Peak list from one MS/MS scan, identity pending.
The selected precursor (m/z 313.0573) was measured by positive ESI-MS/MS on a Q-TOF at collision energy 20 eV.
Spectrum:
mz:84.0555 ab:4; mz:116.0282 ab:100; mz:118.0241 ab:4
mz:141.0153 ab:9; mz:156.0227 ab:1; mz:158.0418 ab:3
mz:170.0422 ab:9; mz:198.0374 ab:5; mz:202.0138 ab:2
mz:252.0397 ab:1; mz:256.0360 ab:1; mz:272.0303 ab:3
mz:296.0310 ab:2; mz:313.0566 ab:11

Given [M+H]+, one obtains M = 313.0573 - 1.0073 = 312.0500 Da.
Of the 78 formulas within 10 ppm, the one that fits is C12H10F2N4O2S (+2.5 ppm, RDBE 9).
Product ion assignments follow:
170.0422 C8H6F2NO+, loss of C4H5N3OS
141.0153 C7H3F2O+, loss of C5H8N4OS
116.0282 C3H6N3S+, loss of C9H5F2NO2
What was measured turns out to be Cc1nsc(NC(=O)CNC(=O)c2cc(F)cc(F)c2)n1, i.e. C12H10F2N4O2S.
